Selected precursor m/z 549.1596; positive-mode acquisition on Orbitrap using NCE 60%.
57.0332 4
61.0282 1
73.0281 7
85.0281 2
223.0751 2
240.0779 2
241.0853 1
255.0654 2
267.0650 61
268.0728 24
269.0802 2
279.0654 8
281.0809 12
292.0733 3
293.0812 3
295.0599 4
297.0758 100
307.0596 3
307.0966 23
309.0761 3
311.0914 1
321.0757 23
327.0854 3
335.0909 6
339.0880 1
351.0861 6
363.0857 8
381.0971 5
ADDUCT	[M+H]+
NEUTRAL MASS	548.1530
FORMULA	C26H28O13
PRECURSOR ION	C26H29O13+
FRAGMENTS	363.0857 C21H15O6+; 321.0757 C19H13O5+; 297.0758 C17H13O5+; 281.0809 C17H13O4+; 279.0654 C17H11O4+; 268.0728 C16H12O4+; 267.0650 C16H11O4+; 73.0281 C3H5O2+
CLASS	Phenylpropanoids and polyketides / Isoflavonoids
NP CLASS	Shikimates and Phenylpropanoids; Isoflavonoids
NAME	Puerarin 6''-O-xyloside
SMILES	O=c1c(-c2ccc(O)cc2)coc2c(C3OC(COC4OCC(O)C(O)C4O)C(O)C(O)C3O)c(O)ccc12
MAIN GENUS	Pueraria
